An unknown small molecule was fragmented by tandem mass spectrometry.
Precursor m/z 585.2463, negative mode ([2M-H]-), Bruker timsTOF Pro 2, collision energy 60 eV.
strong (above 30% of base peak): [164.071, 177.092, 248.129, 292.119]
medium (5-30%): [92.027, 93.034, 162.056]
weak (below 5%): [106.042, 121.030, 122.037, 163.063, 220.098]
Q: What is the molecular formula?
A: C15H19NO5
Q: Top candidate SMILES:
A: CC(NC(=O)c1cccc(OCC2CCCO2)c1)C(=O)O
Q: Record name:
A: (2R)-2-({3-[(oxolan-2-yl)methoxy]phenyl}formamido)propanoic acid
